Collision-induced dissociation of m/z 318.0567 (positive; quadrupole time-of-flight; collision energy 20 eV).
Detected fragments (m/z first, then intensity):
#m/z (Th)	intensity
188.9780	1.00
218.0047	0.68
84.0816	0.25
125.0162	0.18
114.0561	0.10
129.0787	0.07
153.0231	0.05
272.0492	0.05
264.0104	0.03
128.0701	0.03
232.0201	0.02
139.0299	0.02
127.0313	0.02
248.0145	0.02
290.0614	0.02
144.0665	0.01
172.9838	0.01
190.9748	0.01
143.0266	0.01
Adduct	[M+H]+
Formula	C13H16ClNO4S
Smiles	Cc1cc(Cl)ccc1S(=O)(=O)N(CC(=O)O)CC1CC1
